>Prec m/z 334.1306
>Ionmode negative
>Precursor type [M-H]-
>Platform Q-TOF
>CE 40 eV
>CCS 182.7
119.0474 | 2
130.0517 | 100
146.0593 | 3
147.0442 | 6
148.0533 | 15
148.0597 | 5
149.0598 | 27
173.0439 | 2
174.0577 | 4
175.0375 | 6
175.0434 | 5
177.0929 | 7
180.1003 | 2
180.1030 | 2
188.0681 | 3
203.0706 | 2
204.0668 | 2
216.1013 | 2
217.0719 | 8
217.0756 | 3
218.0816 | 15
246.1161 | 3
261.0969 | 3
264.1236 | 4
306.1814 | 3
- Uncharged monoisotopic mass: 335.1369
- Formula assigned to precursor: C17H20NO6-
- Assign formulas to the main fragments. 218.0816 C12H12NO3-, 177.0929 C11H13O2-, 149.0598 C9H9O2-, 148.0533 C9H8O2-, 130.0517 C5H8NO3-
- Annotate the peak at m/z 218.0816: C12H12NO3-
- What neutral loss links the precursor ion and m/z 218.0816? C5H8O3
- Provide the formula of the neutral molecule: C17H21NO6
- Compute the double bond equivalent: 8
- What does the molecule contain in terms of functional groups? carboxylic acid; amide; benzene ring; morpholine
- Can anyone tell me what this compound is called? 4-(8-ethoxy-3,4-dihydro-2H-1-benzopyran-3-carbonyl)morpholine-2-carboxylic acid
- SMILES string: CCOc1cccc2c1OCC(C(=O)N1CCOC(C(=O)O)C1)C2
